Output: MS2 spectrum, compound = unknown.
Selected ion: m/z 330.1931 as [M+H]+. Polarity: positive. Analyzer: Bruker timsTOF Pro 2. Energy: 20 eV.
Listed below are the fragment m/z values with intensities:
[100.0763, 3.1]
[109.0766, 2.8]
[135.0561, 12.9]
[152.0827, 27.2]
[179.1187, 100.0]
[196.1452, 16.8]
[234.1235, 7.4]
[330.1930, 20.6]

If [M+H]+ is correct, the neutral compound is 330.1931 - 1.0073 = 329.1858 Da.
Elemental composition C17H23N5O2 (+2.0 ppm, RDBE 9), picked from 26 formulas within 10 ppm.
Identify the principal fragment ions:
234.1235 C12H16N3O2+, loss of C5H8N2
196.1452 C10H18N3O+, loss of C7H6N2O
179.1187 C10H15N2O+, loss of C7H9N3O
152.0827 C7H10N3O+, loss of C10H14N2O
135.0561 C7H7N2O+, loss of C10H17N3O
Fragment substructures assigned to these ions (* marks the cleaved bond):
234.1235 *C1OCCCC1NC(=O)Nc1cnccc1C
196.1452 *NC1CCCOC1c1cnn(CC)c1
179.1187 *C1CCCOC1c1cnn(CC)c1
152.0827 *NC(=O)Nc1cnccc1C
So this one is 3-[(2R,3S)-2-(1-ethyl-1H-pyrazol-4-yl)oxan-3-yl]-1-(4-methylpyridin-3-yl)urea, C17H23N5O2, with SMILES CCn1cc(C2OCCCC2NC(=O)Nc2cnccc2C)cn1.
